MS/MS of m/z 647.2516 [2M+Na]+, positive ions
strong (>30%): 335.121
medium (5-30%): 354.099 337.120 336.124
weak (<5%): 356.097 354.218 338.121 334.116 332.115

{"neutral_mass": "312.1308", "formula": "C15H21FN2O2S", "instrument": "Bruker timsTOF Pro 2", "collision_energy": "40 eV", "ccs": "243.8"}
